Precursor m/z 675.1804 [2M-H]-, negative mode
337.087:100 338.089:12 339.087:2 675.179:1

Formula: C15H18N2O5S
Precursor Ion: C30H35N4O10S2-
Fragments: 337.087 C15H17N2O5S-
Instrument: Bruker timsTOF Pro 2
Collision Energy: 20 eV
Ccs: 247.6
